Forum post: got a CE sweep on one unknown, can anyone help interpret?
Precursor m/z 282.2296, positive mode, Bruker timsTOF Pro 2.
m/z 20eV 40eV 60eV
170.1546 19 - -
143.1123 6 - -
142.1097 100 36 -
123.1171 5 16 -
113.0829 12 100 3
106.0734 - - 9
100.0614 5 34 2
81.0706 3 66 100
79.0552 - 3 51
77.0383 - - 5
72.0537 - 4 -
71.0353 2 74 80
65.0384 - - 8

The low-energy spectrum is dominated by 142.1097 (C5H12N5+), the high-energy spectrum by 81.0706 (C6H9+).
{"adduct": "[M+H]+", "formula": "C14H27N5O", "smiles": "CCCn1nnnc1CNC(C)(CO)C1CCCCC1"}
